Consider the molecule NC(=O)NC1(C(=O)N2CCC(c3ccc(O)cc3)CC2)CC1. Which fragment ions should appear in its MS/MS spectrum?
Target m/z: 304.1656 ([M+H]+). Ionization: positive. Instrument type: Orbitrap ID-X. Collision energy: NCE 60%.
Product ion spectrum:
intense, above 30% of base peak: [56.0492 84.0804 99.0550]
moderate, 5-30%: [42.0337 55.0540 84.0441 178.1227]
faint, below 5%: [67.0539 82.0284 82.0648 107.0488]
